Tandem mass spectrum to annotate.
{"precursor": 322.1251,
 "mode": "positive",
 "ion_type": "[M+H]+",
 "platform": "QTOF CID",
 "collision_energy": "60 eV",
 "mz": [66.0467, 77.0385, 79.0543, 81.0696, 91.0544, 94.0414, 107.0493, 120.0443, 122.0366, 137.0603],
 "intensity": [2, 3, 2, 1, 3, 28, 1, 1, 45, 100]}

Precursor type [M+H]+; M(neutral) = 322.1251 - 1.0073 = 321.1178 Da.
10 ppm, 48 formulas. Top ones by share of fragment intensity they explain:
C17H17F2NO3 +0.5 ppm, 100%
C13H16FN7S +2.0 ppm, 100%
C12H15N7O4 -2.3 ppm, 100%
C14H18F3NO4 -3.0 ppm, 100%
C20H16FNO2 +4.1 ppm, 100%
Although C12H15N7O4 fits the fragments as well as C17H17F2NO3 does, the formula is C17H17F2NO3 (+0.5 ppm, RDBE 9).
Breaking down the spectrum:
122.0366 C7H6O2+, loss of C10H12F2NO
94.0414 C6H6O+, loss of C11H12F2NO2
77.0385 C6H5+, loss of C11H13F2NO3; phenyl
Bond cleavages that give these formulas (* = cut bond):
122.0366 *Oc1ccc(*)cc1OC
94.0414 *Oc1ccccc1*
77.0385 *c1ccccc1*
The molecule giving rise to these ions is COc1cc(CN2CCOc3ccccc32)ccc1OC(F)F (C17H17F2NO3).
